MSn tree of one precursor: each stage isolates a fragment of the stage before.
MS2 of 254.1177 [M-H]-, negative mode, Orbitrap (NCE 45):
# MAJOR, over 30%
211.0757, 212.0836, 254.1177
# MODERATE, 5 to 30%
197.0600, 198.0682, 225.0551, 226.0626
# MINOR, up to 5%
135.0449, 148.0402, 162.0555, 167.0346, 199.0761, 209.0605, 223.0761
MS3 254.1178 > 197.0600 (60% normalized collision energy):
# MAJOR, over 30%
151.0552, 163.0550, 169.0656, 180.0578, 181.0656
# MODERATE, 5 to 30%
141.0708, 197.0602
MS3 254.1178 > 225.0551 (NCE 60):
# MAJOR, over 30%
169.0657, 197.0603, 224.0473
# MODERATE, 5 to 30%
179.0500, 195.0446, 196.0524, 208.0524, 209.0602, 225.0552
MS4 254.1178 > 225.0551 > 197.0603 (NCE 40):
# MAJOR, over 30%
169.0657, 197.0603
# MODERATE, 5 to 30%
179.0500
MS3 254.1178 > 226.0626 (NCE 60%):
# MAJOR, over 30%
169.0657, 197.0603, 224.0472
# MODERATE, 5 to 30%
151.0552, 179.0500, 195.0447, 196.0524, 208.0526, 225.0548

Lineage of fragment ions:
C16H16NO2- -(C3H7N)-> C13H9O2-
Formula: C16H17NO2
Smiles: Oc1cc2c(cc1O)C(c1ccccc1)CNCC2
